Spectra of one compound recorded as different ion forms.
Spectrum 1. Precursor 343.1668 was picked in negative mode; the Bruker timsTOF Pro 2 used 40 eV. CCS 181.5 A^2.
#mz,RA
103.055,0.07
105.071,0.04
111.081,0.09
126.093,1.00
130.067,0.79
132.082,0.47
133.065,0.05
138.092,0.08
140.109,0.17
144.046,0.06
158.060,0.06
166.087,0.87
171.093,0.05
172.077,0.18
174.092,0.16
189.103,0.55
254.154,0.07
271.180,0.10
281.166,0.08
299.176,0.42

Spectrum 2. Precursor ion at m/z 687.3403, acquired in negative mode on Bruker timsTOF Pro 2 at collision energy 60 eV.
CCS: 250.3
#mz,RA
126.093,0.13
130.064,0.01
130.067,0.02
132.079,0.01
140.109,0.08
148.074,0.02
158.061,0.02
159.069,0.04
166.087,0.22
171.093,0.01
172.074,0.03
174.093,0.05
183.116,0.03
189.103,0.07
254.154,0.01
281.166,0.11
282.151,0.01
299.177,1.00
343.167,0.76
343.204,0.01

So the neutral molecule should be 344.1741 from 343.1668 as [M-H]-, 344.1738 from 687.3403 as [2M-H]-.
Give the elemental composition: C19H24N2O4
Top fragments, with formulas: from the [M-H]- precursor, 189.103 C11H13N2O-; 166.087 C9H12NO2-; 132.082 C9H10N-; 130.067 C9H8N-; 126.093 C7H12NO-
What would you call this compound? 2-[2-(2-oxoazocan-1-yl)acetyl]-1,2,3,4-tetrahydroisoquinoline-5-carboxylic acid
Enter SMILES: O=C(O)c1cccc2c1CCN(C(=O)CN1CCCCCCC1=O)C2
